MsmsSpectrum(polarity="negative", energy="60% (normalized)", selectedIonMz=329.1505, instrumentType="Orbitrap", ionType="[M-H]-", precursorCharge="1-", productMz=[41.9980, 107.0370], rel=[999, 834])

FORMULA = C18H22N2O4
SMILES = CCOc1ccc(NC(=O)NCC2(O)CCCc3occc32)cc1
